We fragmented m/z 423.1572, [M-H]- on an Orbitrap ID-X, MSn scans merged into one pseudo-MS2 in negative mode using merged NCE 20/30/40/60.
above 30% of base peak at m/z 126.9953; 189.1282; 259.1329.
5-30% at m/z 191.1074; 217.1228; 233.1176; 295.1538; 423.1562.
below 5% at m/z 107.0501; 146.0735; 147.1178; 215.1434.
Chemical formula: C22H29ClO6. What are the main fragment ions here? 295.1538 C16H23O5-; 259.1329 C16H19O3-; 233.1176 C14H17O3-; 189.1282 C13H17O-; 126.9953 C6H4ClO-. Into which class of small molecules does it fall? Lipids and lipid-like molecules > Fatty Acyls > Eicosanoids. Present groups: carboxylic acid; alcohol; benzene ring; aryl chloride. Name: cloprostenol. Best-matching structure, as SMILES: O=C(O)CCCC=CCC1C(O)CC(O)C1C=CC(O)COc1cccc(Cl)c1.
